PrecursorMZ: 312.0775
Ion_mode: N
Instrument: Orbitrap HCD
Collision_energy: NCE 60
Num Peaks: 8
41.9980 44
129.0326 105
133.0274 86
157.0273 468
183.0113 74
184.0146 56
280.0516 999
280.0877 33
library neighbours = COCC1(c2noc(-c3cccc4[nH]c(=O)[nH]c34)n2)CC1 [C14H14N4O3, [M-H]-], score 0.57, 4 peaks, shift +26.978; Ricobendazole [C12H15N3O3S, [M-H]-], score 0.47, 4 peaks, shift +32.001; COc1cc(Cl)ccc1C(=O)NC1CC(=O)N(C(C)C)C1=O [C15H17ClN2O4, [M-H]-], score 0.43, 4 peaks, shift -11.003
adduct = [M-H]-
formula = C16H12FN3O3
diagnostic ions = 41.9980 = cyanate
class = Benzenoids > Benzene and substituted derivatives > Benzophenones
smiles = COC(=O)Nc1nc2ccc(C(=O)c3ccc(F)cc3)cc2[nH]1
name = Flubendazole
